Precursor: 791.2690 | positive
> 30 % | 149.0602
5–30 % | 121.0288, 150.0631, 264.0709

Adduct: [2M+H]+
Formula: C21H21N3O3S
Instrument: Bruker timsTOF Pro 2
Collision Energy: 60 eV
Ccs: 282.1
